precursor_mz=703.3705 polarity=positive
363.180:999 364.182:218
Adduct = [2M+Na]+
Formula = C19H24N4O2
Precursor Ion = C38H48N8NaO4+
Fragments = 363.180 C19H24N4NaO2+
Instrument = Bruker timsTOF Pro 2
Collision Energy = 20/40/60 eV combined
Ccs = 267.3
